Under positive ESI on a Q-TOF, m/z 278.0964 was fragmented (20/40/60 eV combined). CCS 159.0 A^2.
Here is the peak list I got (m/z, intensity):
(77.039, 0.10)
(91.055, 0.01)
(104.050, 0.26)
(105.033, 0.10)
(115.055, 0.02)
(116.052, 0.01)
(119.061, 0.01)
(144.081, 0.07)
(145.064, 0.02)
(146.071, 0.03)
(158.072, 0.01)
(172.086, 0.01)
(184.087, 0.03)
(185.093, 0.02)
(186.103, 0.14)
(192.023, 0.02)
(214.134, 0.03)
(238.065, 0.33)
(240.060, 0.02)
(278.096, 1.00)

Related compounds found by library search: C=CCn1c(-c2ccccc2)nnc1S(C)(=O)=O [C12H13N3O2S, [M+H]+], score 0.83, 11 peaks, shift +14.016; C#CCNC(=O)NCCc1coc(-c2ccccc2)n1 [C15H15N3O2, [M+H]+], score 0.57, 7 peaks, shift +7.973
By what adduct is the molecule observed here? [M+H]+
Neutral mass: 277.0885
Possible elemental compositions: C8H18F3N3S2 (-1.1 ppm), C13H15N3O2S (+2.3 ppm), C10H19ClF3NS (+4.5 ppm), C10H14ClF2N5 (-5.3 ppm), C9H15N3O7 (-6.8 ppm); 31 CHNOPSFCl formulas within 10 ppm
Composition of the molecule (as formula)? C13H15N3O2S
Label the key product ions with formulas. 238.065 C10H12N3O2S+, 186.103 C11H12N3+, 77.039 C6H5+
Characteristic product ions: 77.039 = phenyl
Propose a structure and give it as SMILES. n1(CC=C)c(-c2ccccc2)nnc1S(=O)(=O)CC
